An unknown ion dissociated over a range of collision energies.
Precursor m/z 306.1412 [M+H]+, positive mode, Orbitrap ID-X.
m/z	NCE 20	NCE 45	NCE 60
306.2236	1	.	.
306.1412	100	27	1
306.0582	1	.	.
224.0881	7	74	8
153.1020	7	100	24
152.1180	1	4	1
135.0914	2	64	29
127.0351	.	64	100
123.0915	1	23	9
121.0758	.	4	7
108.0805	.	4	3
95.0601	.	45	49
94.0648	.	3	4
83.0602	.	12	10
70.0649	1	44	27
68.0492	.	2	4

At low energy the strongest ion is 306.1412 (C16H18F2N3O+), but at high energy 127.0351 (C7H5F2+) outgrows it.
{"formula": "C16H17F2N3O", "smiles": "Cc1cnn(CC2CN(C(=O)Cc3ccc(F)cc3F)C2)c1"}
